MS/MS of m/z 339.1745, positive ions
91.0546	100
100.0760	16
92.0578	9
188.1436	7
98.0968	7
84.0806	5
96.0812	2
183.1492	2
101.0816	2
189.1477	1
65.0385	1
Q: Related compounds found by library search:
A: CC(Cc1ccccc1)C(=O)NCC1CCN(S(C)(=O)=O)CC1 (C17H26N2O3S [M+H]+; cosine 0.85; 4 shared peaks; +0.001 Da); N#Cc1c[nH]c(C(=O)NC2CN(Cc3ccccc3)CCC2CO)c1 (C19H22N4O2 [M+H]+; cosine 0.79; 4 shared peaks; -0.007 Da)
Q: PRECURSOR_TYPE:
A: [M+H]+
Q: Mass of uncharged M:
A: 338.1664
Q: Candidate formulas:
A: C10H26N8OS2 (+0.4 ppm), C7H22ClF3N10 (+0.8 ppm), C17H26N2O3S (+2.4 ppm), C12H27ClN6OS (+4.9 ppm); 43 CHNOPSFCl formulas within 10 ppm
Q: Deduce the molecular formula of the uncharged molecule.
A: C17H26N2O3S
Q: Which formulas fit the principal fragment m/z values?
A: 100.0760 C5H10NO+; 98.0968 C6H12N+; 91.0546 C7H7+
Q: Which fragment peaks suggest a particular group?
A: 100.0760 = methylene-morpholinium, 91.0546 = benzyl/tropylium, 84.0806 = tetrahydropyridinium (piperidine type)
Q: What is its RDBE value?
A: 6
Q: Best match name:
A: 4-[(1-phenylmethanesulfonylpiperidin-2-yl)methyl]morpholine
Q: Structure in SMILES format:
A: O=S(=O)(Cc1ccccc1)N1CCCCC1CN1CCOCC1
Q: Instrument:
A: Bruker timsTOF Pro 2
Q: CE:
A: 40 eV
Q: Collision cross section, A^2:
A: 172.5
